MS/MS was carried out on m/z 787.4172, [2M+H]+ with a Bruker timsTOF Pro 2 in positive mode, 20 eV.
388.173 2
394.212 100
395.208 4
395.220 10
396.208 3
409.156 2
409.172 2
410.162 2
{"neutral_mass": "393.2052", "formula": "C23H27N3O3", "fragments": "394.212 C23H28N3O3+", "rdbe": "12"}
